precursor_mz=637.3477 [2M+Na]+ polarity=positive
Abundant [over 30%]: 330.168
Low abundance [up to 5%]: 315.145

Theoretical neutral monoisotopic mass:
307.1784
Which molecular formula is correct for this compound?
C17H25NO4
Identify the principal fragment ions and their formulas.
330.168 C17H25NNaO4+
Instrument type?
Bruker timsTOF Pro 2
Which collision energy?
60 eV
Collision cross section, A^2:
249.4
